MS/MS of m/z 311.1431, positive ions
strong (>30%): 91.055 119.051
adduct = [M+H]+
formula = C15H22N2O3S
precursor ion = C15H23N2O3S+
fragments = 119.051 C8H7O+; 91.055 C7H7+
rdbe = 6
smiles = Cc1ccc(C(=O)N2CCC(N(C)S(C)(=O)=O)CC2)cc1
instrument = Bruker timsTOF Pro 2
collision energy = 60 eV
ccs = 172.8
